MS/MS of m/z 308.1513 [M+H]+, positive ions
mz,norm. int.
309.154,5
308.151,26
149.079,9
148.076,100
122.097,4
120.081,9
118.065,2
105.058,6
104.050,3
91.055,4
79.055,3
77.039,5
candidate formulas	C11H22ClF4N3 (+0.6 ppm), C17H17N5O (+2.3 ppm), C16H21NO5 (+6.7 ppm), C11H22ClN5O3 (+9.5 ppm); 24 CHNOPSFCl formulas within 10 ppm
formula	C17H17N5O
diagnostic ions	77.039 = phenyl
smiles	CN(C)c1ccc(C(=O)Nc2cccc(-c3nnc[nH]3)c2)cc1
instrument	Bruker timsTOF Pro 2
collision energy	stepped 20/40/60 eV
ccs	179.2
